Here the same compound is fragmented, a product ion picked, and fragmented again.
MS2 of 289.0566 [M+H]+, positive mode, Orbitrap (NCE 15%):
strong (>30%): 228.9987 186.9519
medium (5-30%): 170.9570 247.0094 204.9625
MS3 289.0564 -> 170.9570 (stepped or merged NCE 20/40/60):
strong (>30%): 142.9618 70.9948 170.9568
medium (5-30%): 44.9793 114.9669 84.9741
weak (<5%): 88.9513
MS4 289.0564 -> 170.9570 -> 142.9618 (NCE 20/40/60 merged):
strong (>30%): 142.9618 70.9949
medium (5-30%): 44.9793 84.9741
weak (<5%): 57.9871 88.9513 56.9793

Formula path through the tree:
C12H17O4S2+ -(C6H14O2)-> C6H3O2S2+ -(CO)-> C5H3OS2+
{"formula": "C12H16O4S2", "class": "Dicarboxylic acids and derivatives", "smiles": "CC(C)OC(=O)C(C(=O)OC(C)C)=C1SC=CS1", "name": "malotilate"}
